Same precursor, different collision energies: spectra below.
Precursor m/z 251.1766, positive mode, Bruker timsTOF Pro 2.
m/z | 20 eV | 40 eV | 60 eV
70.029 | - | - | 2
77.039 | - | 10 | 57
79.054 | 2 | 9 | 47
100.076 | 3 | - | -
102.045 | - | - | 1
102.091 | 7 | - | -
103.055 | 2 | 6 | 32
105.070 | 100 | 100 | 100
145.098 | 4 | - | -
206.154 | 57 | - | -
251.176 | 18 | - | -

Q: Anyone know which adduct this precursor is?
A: [M+H]+
Q: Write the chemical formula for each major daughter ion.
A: 206.154 C13H20NO+, 105.070 C8H9+, 103.055 C8H7+, 79.054 C6H7+, 77.039 C6H5+
Q: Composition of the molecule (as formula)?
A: C14H22N2O2
Q: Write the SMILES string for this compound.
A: COCCN(Cc1cccc(C)c1)C(C)C(N)=O
